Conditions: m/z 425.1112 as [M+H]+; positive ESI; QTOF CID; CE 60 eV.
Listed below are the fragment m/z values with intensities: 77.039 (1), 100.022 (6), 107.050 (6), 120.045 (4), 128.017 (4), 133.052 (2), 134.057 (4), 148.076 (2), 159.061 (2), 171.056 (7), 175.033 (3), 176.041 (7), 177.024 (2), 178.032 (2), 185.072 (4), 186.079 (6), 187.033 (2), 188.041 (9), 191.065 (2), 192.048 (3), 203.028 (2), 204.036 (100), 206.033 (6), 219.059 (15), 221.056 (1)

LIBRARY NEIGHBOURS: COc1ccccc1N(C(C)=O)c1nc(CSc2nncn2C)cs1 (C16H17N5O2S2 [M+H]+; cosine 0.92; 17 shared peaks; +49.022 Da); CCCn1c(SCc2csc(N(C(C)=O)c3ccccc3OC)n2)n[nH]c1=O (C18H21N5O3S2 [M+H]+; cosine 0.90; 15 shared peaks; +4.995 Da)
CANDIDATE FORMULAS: C18H13FN8O4 (-1.1 ppm), C21H20N4O2S2 (+2.7 ppm), C14H23ClFN6O2PS (+6.1 ppm); 265 CHNOPSFCl formulas within 10 ppm
FORMULA: C21H20N4O2S2
FRAGMENTS: 219.059 C11H11N2OS+; 204.036 C10H8N2OS+; 188.041 C10H8N2S+; 176.041 C9H8N2S+; 175.033 C9H7N2S+; 120.045 C7H6NO+; 107.050 C7H7O+; 100.022 C4H6NS+
NAME: N-(4-{[(3-cyano-4,6-dimethylpyridin-2-yl)sulfanyl]methyl}-1,3-thiazol-2-yl)-N-(2-methoxyphenyl)acetamide
SMILES: COc1ccccc1N(C(C)=O)c1nc(CSc2nc(C)cc(C)c2C#N)cs1
